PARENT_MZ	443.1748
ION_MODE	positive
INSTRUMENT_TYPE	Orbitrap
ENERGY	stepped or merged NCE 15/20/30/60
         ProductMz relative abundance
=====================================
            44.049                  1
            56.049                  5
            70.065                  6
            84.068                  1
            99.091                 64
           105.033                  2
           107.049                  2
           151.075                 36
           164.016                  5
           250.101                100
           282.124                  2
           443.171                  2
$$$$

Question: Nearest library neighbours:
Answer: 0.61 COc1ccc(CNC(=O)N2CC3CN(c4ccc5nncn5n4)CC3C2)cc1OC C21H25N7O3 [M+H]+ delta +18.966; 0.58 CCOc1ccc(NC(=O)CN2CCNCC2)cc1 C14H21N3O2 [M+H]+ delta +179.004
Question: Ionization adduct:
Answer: [M+H]+
Question: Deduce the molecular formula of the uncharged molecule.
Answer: C22H26N4O4S
Question: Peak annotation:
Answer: 250.101 C12H16N3OS+; 164.016 C8H6NOS+; 151.075 C9H11O2+; 99.091 C5H11N2+; 70.065 C4H8N+; 56.049 C3H6N+
Question: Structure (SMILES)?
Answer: C1CN(C(=O)NCc2ccc(OC)c(OC)c2)CCN1Cc1nc(-c2ccco2)cs1
